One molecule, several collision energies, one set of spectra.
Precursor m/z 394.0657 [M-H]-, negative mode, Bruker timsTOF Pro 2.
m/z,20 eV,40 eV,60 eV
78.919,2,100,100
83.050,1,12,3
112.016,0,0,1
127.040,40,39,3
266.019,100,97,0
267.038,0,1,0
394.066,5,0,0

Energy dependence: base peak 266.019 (C12H13BrNO-) at low CE -> 78.919 (Br-) at high CE.
What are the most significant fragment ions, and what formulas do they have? 266.019 C12H13BrNO-; 127.040 C6H7O3-; 83.050 C5H7O-; 78.919 Br-
Predicted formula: C18H22BrNO4
Connectivity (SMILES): CC(C)(CC(=O)N1CC2(CCOCC2)c2ccc(Br)cc21)C(=O)O
